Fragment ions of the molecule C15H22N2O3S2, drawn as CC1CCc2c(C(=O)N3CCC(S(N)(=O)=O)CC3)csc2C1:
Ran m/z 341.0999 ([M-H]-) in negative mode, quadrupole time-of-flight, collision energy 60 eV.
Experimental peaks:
productMz: [61.970,63.962,78.974,79.982,151.056,151.061]
ab: [94,135,611,1000,35,39]
annotation: ["NOS-","O2S-","HNO2S-","H2NO2S-",null,null]
CCS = 187.6
